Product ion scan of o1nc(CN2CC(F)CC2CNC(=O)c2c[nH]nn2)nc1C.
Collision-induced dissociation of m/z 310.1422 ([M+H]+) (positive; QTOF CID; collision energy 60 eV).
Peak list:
- 30-100%: 94.0658; 114.0718; 96.0197; 102.0719
- 5-30%: 82.0658; 80.0501; 129.0826; 112.0558; 109.0766; 93.0576; 142.0905; 78.0345
CCS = 169.3
